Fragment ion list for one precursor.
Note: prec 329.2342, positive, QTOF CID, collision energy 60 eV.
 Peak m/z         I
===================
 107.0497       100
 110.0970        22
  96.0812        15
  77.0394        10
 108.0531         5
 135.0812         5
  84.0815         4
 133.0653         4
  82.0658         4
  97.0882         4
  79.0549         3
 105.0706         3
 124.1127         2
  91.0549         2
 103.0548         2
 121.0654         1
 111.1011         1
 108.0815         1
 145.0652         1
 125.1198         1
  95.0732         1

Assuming [M+H]+, what neutral mass results? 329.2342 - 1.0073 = 328.2269 Da.
Elemental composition C19H28N4O (+1.9 ppm, RDBE 8), picked from 13 formulas within 10 ppm.
Assigned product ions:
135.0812 C9H11O+, loss of C10H18N4
133.0653 C9H9O+, loss of C10H20N4
110.0970 C7H12N+, loss of C12H17N3O
107.0497 C7H7O+, loss of C12H22N4; hydroxybenzyl
96.0812 C6H10N+, loss of C13H19N3O
84.0815 C5H10N+, loss of C14H19N3O; tetrahydropyridinium (piperidine type)
77.0394 C6H5+, loss of C13H24N4O; phenyl
Cleaved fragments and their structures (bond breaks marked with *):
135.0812 *Cc1ccc(OCC)cc1
133.0653 *Cc1ccc(OCC)cc1
84.0815 *C1CCN(*)CC1
77.0394 *c1ccc(*)cc1
Annotation: CCOc1ccc(CCC2CCN(CCn3cncn3)CC2)cc1, C19H28N4O
